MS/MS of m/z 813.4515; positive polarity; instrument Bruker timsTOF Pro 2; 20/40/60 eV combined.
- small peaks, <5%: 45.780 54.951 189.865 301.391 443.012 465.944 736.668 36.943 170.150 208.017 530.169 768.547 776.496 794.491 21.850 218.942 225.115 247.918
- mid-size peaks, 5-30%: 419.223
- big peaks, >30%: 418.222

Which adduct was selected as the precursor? [2M+Na]+
Formula: C22H29N5O2
Assign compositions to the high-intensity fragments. 418.222 C22H29N5NaO2+
Annotation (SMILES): Cc1nc(C2CCCCN2C(=O)C2CCCN(C(=O)Cc3ccccc3)C2)n[nH]1
Record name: 1-{3-[2-(5-methyl-1H-1,2,4-triazol-3-yl)piperidine-1-carbonyl]piperidin-1-yl}-2-phenylethan-1-one
